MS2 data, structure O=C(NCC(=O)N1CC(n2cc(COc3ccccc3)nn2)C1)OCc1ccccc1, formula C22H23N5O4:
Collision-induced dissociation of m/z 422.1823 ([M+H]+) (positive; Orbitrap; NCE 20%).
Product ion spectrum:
strong (>30%): 91.054 [C7H7+] 422.182 [C22H24N5O4+]
medium (5-30%): 56.049 [C3H6N+] 109.076 120.081 [C8H10N+] 137.071 221.096 378.193 [C21H24N5O2+]
